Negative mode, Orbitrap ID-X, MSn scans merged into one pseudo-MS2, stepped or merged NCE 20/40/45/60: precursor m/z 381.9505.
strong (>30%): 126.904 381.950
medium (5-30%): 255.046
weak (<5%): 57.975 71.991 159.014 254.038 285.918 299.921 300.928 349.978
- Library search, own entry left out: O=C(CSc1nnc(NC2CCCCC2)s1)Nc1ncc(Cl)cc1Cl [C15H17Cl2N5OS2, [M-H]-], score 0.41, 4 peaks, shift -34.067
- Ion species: [M-H]-
- Give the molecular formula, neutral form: C13H10IN3OS
- Which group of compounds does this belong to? Azoles / Thiazoles
- Inferred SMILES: CC1=NN(c2nc(-c3ccc(I)cc3)cs2)C(=O)C1
